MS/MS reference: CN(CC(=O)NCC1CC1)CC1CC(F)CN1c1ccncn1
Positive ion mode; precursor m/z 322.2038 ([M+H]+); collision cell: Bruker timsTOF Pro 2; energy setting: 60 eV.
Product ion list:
strong (above 30% of base peak)	160.0873 [C9H10N3+] 180.0933 [C9H11FN3+]
medium (5-30%)	79.0298 80.0499 [C5H6N+] 82.0657 [C5H8N+] 119.0609 [C7H7N2+] 120.0563 132.0565 133.0765 [C8H9N2+] 134.0720 158.0722
weak (below 5%)	92.0501 106.0660 107.0610 108.0560 [C5H6N3+] 118.0537 132.0685 145.0638
Ion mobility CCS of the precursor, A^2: 178.6
